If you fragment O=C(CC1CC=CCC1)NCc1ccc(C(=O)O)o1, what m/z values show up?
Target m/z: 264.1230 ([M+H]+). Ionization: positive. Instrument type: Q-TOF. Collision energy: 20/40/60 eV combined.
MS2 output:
125.024=100%  264.123=60%  79.018=37%  97.029=24%  246.113=20%  152.108=14%  95.086=12%  109.029=11%
Collision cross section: 157.9
